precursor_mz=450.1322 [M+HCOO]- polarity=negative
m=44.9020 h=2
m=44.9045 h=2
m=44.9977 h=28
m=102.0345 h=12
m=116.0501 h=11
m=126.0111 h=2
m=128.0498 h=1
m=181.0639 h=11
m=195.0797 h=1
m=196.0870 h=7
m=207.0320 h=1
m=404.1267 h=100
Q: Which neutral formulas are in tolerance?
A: C15H19N9O3S (+2.1 ppm), C11H23F3N7O2PS (+4.0 ppm), C22H20ClN5O (-4.1 ppm); 73 CHNOPSFCl formulas within 5 ppm
Q: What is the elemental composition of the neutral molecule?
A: C22H20ClN5O
Q: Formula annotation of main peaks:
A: 404.1267 C22H19ClN5O-, 196.0870 C12H10N3-, 116.0501 C8H6N-, 102.0345 C7H4N-
Q: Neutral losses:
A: CH2O2 (formic acid from the adduct) to 404.1267
Q: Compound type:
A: Piperazines
Q: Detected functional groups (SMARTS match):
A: lactam; tertiary amine; nitrile; benzene ring; piperazine; imidazole; aryl chloride
Q: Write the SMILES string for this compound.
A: N#Cc1ccc(Cn2cncc2CN2CCN(c3cccc(Cl)c3)C(=O)C2)cc1
Q: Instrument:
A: Orbitrap ID-X
Q: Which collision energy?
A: merged NCE 15/20/60
